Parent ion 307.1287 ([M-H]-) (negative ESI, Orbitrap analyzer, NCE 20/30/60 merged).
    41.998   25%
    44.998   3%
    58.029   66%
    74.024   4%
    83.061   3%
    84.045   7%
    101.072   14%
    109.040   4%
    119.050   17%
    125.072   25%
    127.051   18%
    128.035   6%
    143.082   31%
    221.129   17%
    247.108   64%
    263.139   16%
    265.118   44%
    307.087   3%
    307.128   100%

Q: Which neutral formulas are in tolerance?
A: C15H20N2O5 (-4.0 ppm), C11H16F4N6 (-4.2 ppm), C14H26FO2PS (-5.0 ppm); 15 CHNOPSFCl formulas within 5 ppm
Q: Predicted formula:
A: C15H20N2O5
Q: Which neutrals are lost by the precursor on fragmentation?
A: C2H2O (ketene) to 265.118, C2H4O2 (acetic acid) to 247.108
Q: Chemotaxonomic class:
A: Phenols / 1-hydroxy-2-unsubstituted benzenoids
Q: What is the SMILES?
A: CC(=O)NC(CCC(=O)O)C(=O)NCCc1ccc(O)cc1
